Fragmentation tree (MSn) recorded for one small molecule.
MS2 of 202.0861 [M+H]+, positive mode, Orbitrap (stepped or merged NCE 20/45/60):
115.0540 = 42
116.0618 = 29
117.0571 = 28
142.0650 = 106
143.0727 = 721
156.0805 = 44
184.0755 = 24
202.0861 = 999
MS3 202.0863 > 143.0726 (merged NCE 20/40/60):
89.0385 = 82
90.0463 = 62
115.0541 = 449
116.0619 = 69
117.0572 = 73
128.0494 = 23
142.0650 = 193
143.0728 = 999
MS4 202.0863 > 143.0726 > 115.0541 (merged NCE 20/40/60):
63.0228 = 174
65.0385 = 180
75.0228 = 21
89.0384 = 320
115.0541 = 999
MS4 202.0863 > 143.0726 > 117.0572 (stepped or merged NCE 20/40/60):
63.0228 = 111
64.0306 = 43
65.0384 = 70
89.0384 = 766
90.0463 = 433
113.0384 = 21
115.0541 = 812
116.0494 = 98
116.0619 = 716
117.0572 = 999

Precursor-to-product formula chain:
C12H12NO2+ -(C2H3O2)-> C10H9N+ -(CH2N)-> C9H7+
C12H12NO2+ -(C2H3O2)-> C10H9N+ -(C2H2)-> C8H7N+
Formula	C12H11NO2
Smiles	O=C(O)CCc1cnc2ccccc2c1
Name	3-(QUINOLIN-3-YL)PROPANOIC ACID
